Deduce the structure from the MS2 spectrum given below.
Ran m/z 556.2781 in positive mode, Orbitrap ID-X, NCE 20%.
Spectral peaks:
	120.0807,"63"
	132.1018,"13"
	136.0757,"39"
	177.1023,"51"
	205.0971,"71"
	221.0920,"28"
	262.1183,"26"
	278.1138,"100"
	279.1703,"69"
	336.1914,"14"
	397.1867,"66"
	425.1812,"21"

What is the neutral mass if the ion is [M+H]+? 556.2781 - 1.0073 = 555.2708 Da.
Of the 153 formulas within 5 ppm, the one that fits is C28H37N5O7 (+2.7 ppm, RDBE 13).
Observed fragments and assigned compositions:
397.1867 C21H25N4O4+, loss of C7H13NO3
279.1703 C15H23N2O3+, loss of C13H15N3O4
278.1138 C13H16N3O4+, loss of C15H22N2O3
205.0971 C11H13N2O2+, loss of C17H25N3O5
177.1023 C10H13N2O+, loss of C18H25N3O6
136.0757 C8H10NO+, loss of C20H28N4O6; tyrosine immonium
120.0807 C8H10N+, loss of C20H28N4O7; phenylalanine immonium
Parts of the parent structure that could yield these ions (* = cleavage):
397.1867 *C(Cc1ccccc1)NC(=O)CNC(=O)CNC(=O)C(N)Cc1ccc(O)cc1
279.1703 *NC(Cc1ccccc1)C(=O)NC(CC(C)C)C(=O)O
278.1138 *C(=O)CNC(=O)CNC(=O)C(N)Cc1ccc(O)cc1
136.0757 *C(N)Cc1ccc(O)cc1
Verdict: Leu-enkephalin, formula C28H37N5O7, SMILES O=C(O)C(CC(C)C)NC(=O)C(Cc1ccccc1)NC(=O)CNC(=O)CNC(=O)C(N)Cc1ccc(O)cc1.
Natural-product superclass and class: Amino acids and Peptides; Small peptides
